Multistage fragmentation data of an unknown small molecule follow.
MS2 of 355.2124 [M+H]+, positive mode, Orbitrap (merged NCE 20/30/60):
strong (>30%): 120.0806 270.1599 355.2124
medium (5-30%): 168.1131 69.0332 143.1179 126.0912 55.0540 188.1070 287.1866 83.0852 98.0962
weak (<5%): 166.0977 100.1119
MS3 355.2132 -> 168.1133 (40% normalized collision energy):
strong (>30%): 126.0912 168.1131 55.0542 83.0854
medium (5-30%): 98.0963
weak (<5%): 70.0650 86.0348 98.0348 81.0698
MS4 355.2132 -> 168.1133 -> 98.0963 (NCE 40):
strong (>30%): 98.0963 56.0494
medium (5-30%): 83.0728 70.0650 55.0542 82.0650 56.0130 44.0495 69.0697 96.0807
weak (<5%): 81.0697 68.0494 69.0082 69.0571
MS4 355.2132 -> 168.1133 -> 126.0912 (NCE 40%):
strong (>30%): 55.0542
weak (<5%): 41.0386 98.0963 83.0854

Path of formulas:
C20H27N4O2+ -(C12H13NO)-> C8H14N3O+ -(C2H2N2O)-> C6H12N+
C20H27N4O2+ -(C12H13NO)-> C8H14N3O+ -(CH2N2)-> C7H12NO+
Question: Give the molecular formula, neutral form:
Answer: C20H26N4O2
Question: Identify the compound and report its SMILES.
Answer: c1ccc(CC(NC(=O)C2CC2)c2nnc(N3CCCCCC3)o2)cc1
